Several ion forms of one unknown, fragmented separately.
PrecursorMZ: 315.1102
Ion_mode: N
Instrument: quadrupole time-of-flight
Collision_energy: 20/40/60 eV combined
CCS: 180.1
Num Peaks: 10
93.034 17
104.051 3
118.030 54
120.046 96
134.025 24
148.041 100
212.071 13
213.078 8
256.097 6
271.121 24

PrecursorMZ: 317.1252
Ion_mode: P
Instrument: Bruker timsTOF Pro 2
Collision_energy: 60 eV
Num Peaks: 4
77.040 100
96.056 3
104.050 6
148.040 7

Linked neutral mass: 316.1175 from 315.1102 as [M-H]-, 316.1179 from 317.1252 as [M+H]+
Formula: C15H16N4O4
Key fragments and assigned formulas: from the [M-H]- precursor, 271.121 C14H15N4O2-; 148.041 C8H6NO2-; 134.025 C7H4NO2-; 120.046 C7H6NO-; 118.030 C7H4NO-
Structural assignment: O=c1oc2ccccc2n1CC(=O)Nc1ccn(CCOC)n1
